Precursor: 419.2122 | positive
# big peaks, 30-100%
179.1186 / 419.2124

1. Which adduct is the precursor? [M+H]+
2. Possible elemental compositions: C29H26N2O (+1.0 ppm), C21H30N4O3S (+2.5 ppm), C17H30N4O8 (-3.4 ppm), C20H32ClFN2O4 (+3.5 ppm), C17H34Cl2F2N4O (-6.8 ppm); 117 CHNOPSFCl formulas within 10 ppm
3. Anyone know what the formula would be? C21H30N4O3S
4. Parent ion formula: C21H31N4O3S+
5. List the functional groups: amide, sulfonamide, benzene ring, piperazine, pyrazole
6. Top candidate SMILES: Cc1ccc(S(=O)(=O)N2CCN(C(=O)C(C)Cn3nc(C)c(C)c3C)CC2)cc1
7. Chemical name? 2-methyl-1-[4-(4-methylbenzenesulfonyl)piperazin-1-yl]-3-(3,4,5-trimethyl-1H-pyrazol-1-yl)propan-1-one
8. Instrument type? Bruker timsTOF Pro 2
9. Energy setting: 20 eV
10. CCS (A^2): 194.0
